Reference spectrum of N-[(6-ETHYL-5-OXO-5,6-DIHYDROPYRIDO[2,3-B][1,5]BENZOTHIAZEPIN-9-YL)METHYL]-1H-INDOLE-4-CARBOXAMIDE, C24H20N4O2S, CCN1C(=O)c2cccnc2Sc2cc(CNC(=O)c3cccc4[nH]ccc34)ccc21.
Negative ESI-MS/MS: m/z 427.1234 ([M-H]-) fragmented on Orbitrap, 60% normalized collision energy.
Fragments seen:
[41.998 / 141 "CNO-", 57.975 / 140, 115.042 / 158 "C8H5N-", 116.050 / 1000 "C8H6N-", 146.007 / 45 "C8H4NS-", 147.014 / 145 "C8H5NS-", 148.022 / 156 "C8H6NS-", 159.056 / 88 "C9H7N2O-", 169.040 / 67, 190.020 / 56, 222.067 / 48, 226.020 / 130 "C12H6N2OS-", 227.028 / 74 "C12H7N2OS-", 254.039 / 70 "C13H8N3OS-", 255.059 / 60 "C14H11N2OS-", 395.151 / 37 "C24H19N4O2-"]
